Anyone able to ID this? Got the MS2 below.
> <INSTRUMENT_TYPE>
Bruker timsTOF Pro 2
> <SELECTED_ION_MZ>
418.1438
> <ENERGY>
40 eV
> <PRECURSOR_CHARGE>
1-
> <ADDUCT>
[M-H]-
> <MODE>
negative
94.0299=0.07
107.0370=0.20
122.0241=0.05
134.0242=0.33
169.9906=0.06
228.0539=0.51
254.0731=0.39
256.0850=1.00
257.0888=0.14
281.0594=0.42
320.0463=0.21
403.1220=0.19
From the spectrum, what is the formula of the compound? C20H25N3O5S. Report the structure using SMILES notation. CCOc1ncccc1C(=O)Nc1ccc(OC)c(S(=O)(=O)N2CCCCC2)c1.
